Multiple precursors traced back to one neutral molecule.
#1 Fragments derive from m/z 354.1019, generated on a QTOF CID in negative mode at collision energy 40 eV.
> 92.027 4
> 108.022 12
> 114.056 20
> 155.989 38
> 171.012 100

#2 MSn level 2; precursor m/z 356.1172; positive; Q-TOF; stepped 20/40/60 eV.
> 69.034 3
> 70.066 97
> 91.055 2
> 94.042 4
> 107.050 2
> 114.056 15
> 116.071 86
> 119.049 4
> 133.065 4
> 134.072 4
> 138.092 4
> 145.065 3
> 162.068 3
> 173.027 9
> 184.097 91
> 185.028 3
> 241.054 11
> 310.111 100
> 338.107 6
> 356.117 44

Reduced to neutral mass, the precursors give 355.1092 from 354.1019 as [M-H]-, 355.1099 from 356.1172 as [M+H]+.
formula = C16H21NO6S
fragments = from the [M+H]+ precursor, 310.111 C15H20NO4S+; 184.097 C9H14NO3+; 116.071 C5H10NO2+; 114.056 C5H8NO2+; 70.066 C4H8N+
smiles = CS(=O)(=O)c1ccc(OCCCC(=O)N2CCCC2C(=O)O)cc1
